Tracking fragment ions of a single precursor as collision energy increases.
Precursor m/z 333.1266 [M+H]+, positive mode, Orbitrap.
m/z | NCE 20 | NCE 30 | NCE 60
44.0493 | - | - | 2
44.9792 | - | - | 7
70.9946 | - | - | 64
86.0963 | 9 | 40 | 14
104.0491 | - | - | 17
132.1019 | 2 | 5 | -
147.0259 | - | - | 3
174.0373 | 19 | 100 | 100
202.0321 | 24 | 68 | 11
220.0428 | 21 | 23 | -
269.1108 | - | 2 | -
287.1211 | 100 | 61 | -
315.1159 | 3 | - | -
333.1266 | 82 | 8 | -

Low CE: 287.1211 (C16H19N2OS+) most intense. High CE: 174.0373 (C10H8NS+) most intense.
Question: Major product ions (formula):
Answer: 287.1211 C16H19N2OS+; 220.0428 C11H10NO2S+; 202.0321 C11H8NOS+; 174.0373 C10H8NS+; 104.0491 C7H6N+; 86.0963 C5H12N+
Question: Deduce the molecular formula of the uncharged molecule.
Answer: C17H20N2O3S
Question: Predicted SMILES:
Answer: CC(C)CC(NC(=O)Cc1csc(-c2ccccc2)n1)C(=O)O
